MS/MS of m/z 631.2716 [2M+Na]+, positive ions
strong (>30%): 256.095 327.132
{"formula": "C16H20N2O4", "precursor_ion": "C32H40N4NaO8+", "fragments": "327.132 C16H20N2NaO4+", "smiles": "Cc1ccc(N2CCC(C(=O)N(C)CC(=O)O)C2=O)cc1C", "instrument": "Bruker timsTOF Pro 2", "collision_energy": "40 eV", "ccs": "236.0"}
